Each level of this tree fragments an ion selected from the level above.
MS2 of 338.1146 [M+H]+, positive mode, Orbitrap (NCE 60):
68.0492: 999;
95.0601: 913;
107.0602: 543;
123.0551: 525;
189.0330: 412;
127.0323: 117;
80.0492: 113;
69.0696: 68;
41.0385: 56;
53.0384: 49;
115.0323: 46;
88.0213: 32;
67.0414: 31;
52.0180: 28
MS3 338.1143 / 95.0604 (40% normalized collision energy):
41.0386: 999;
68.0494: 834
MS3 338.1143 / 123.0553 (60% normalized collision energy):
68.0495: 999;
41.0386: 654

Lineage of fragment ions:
C13H19F3N3O2S+, minus C8H12F3NO2S gives C5H7N2+
1. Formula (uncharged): C13H18F3N3O2S
2. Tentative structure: O=S(=O)(c1cnc2n1CCC2)N(CC(F)(F)F)C1CCCC1
